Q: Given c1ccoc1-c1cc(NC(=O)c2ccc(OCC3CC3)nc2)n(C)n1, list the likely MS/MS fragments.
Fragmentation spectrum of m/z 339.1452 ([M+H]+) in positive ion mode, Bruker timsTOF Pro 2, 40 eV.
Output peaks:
TALL, over 30%: m/z 122.0240 [C6H4NO2+]; 164.0824 [C8H10N3O+]
MEDIUM, 5 to 30%: m/z 176.0709 [C10H10NO2+]; 94.0287 [C5H4NO+]; 285.0983 [C14H13N4O3+]
SHORT, up to 5%: m/z 136.0872 [C7H10N3+]; 165.0663 [C8H9N2O2+]
